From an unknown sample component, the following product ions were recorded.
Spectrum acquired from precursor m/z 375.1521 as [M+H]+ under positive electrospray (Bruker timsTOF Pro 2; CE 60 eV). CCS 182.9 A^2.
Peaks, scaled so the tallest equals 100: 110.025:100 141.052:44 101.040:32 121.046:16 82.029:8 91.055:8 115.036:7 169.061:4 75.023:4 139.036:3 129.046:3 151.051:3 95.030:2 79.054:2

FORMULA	C20H20F2N2O3
SMILES	C1(=O)C2C3C=CC(C3)C2C(=O)N1CC(=O)N(C)C(C)c1ccc(F)c(F)c1
NAME	N-[1-(3,4-difluorophenyl)ethyl]-2-{3,5-dioxo-4-azatricyclo[5.2.1.0,2,6]dec-8-en-4-yl}-N-methylacetamide
